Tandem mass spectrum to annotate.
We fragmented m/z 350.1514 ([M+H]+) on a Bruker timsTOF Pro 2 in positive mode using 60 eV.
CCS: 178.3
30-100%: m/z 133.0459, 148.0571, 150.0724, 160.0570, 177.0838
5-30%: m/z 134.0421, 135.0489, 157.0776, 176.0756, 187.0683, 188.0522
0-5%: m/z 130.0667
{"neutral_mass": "349.1438", "precursor_ion": "C17H21FN3O4+", "formula": "C17H20FN3O4", "groups": "carboxylic acid, amide, benzene ring, indole, aryl fluoride", "smiles": "C(Cc1c[nH]c2cc(F)ccc12)(NC(C)=O)C(=O)NCC(C)C(=O)O", "name": "3-[2-acetamido-3-(6-fluoro-1H-indol-3-yl)propanamido]-2-methylpropanoic acid"}
